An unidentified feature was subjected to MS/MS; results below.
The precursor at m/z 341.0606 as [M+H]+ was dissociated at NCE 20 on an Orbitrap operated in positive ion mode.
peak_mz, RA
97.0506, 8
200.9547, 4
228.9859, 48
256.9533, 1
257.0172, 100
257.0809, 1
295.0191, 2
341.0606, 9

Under [M+H]+, neutral M equals 341.0606 - 1.0073 = 340.0533 Da.
Allowing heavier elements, C13H17BrN4O2 fits at -0.5 ppm (RDBE 7).
Annotated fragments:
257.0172 C11H14BrO2+, loss of C2H4N4
228.9859 C9H10BrO2+, loss of C4H8N4
97.0506 C3H5N4+, loss of C10H13BrO2
Pretty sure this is CCOc1cc(CNc2ncn[nH]2)cc(Br)c1OCC - formula checks out as C13H17BrN4O2.
